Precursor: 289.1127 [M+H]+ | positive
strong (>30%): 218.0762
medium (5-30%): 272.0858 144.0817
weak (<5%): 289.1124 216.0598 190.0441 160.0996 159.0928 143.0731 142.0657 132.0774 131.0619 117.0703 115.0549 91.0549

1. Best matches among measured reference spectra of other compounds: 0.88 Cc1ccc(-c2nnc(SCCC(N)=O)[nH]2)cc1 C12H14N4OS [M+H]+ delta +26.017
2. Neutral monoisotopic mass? 288.1045
3. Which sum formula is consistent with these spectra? C14H16N4OS
4. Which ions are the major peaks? 272.0858 C14H14N3OS+, 218.0762 C11H12N3S+
5. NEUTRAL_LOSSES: H3N (ammonia) to 272.0858
6. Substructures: amide, thioether, benzene ring
7. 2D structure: NC(=O)CCSc1n[nH]c(-c2ccc3c(c2)CCC3)n1
8. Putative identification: 3-{[5-(2,3-dihydro-1H-inden-5-yl)-1H-1,2,4-triazol-3-yl]sulfanyl}propanamide
9. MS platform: Bruker timsTOF Pro 2
10. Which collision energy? 20/40/60 eV combined
11. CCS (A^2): 169.6
